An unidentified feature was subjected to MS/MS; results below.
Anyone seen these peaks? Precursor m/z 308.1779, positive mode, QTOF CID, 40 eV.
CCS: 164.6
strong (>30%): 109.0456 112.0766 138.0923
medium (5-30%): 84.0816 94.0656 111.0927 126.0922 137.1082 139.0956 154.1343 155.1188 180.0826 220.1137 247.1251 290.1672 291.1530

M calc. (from [M+H]+): 308.1779 - 1.0073 = 307.1706 Da
19 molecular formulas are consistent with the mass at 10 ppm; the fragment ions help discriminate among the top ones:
C16H22FN3O2 +3.3 ppm, 97%
C19H21N3O +7.0 ppm, 79%
C9H19F2N9O +8.3 ppm, 92%
C9H19F2N9O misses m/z 291.1530; C16H22FN3O2 gets it as C16H20FN2O2+.
Formula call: C16H22FN3O2 | +3.3 ppm | RDBE 7
Annotated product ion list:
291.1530 C16H20FN2O2+, loss of ammonia (H3N)
155.1188 C8H15N2O+, loss of C8H8FNO
112.0766 C6H10NO+, loss of C10H13FN2O
109.0456 C7H6F+, loss of C9H17N3O2; fluorobenzyl
84.0816 C5H10N+, loss of C11H13FN2O2; tetrahydropyridinium (piperidine type)
Product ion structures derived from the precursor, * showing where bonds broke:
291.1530 *CCNC(=O)C1CCCN(C(=O)Cc2cccc(F)c2)C1
109.0456 *Cc1cccc(F)c1
84.0816 *C1CCCN(*)C1
It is N-(2-aminoethyl)-1-[2-(3-fluorophenyl)acetyl]piperidine-3-carboxamide, C16H22FN3O2; SMILES string NCCNC(=O)C1CCCN(C(=O)Cc2cccc(F)c2)C1.
